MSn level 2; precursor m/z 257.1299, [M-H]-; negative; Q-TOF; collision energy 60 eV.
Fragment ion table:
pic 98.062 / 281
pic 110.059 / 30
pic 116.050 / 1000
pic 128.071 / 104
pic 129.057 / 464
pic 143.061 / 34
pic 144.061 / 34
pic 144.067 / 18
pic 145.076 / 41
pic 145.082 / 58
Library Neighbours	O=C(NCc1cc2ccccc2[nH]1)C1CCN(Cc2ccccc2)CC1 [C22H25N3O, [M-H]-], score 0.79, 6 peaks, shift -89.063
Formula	C15H18N2O2
Precursor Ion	C15H17N2O2-
Fragments	145.076 C9H9N2-, 129.057 C9H7N-, 128.071 C6H10NO2-, 116.050 C8H6N-, 98.062 C5H8NO-
Smiles	O=C(NCc1cc2ccccc2[nH]1)C1CCOCC1
